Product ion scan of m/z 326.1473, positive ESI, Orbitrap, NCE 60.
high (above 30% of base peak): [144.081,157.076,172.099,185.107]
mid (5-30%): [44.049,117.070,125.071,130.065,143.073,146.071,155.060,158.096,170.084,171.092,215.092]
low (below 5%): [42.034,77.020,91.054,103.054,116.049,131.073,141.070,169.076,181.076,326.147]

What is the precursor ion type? [M+H]+
Which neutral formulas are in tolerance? C16H18F3N3O (-0.5 ppm), C11H24N3O6P (-0.8 ppm), C14H23N5S2 (+1.6 ppm); 20 CHNOPSFCl formulas within 5 ppm
So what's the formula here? C16H18F3N3O
Can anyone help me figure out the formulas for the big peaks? 185.107 C12H13N2+, 172.099 C11H12N2+, 158.096 C11H12N+, 157.076 C10H9N2+, 144.081 C10H10N+
What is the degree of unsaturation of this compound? 8
Annotated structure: Cn1nccc1-c1ccc(CCNC(=O)CCC(F)(F)F)cc1
Can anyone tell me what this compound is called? 4,4,4-trifluoro-N-{2-[4-(1-methyl-1H-pyrazol-5-yl)phenyl]ethyl}butanamide
